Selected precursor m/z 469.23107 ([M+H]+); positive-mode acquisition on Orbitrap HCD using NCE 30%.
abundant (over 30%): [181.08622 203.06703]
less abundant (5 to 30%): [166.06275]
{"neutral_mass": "468.2224", "candidate_formulas": "C20H36ClF2N4O2P (+1.2 ppm), C19H34F6N2O2S (-1.5 ppm), C20H41N2O4PS2 (-1.6 ppm), C18H37Cl2F3N4O2 (-1.7 ppm), C27H30F2N2O3 (+2.9 ppm); 90 CHNOPSFCl formulas within 5 ppm", "formula": "C27H30F2N2O3", "fragments": "203.06703 C13H9F2+, 181.08622 C10H13O3+, 166.06275 C9H10O3+", "class": "Benzenoids > Benzene and substituted derivatives > Diphenylmethanes", "name": "lomerizine", "smiles": "COc1ccc(CN2CCN(C(c3ccc(F)cc3)c3ccc(F)cc3)CC2)c(OC)c1OC"}
